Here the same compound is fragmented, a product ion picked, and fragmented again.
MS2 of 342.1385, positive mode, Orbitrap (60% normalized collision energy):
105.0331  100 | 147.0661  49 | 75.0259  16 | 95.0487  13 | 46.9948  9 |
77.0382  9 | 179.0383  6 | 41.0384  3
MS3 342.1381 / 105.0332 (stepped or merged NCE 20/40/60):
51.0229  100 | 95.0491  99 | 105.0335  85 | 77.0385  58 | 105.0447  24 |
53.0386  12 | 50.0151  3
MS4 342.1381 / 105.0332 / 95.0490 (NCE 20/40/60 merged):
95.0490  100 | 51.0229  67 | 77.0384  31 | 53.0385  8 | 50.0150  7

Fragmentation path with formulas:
C17H20N5OS+, minus C10H15N5S gives C7H5O+
Q: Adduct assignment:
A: [M+H]+
Q: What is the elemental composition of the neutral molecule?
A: C17H19N5OS
Q: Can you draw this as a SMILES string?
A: CC(C)Sc1ccc2nnc(CCNC(=O)c3ccccc3)n2n1
